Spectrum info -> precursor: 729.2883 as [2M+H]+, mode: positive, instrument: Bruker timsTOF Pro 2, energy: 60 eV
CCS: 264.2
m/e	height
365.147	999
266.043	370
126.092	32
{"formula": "C19H19F3N2O2", "fragments": "365.147 C19H20F3N2O2+, 266.043 C13H7F3NO2+, 126.092 C7H12NO+", "groups": "amide; benzene ring; pyridine; trifluoromethyl", "smiles": "O=C(c1ccc(Oc2ccc(C(F)(F)F)cn2)cc1)N1CCCCCC1"}
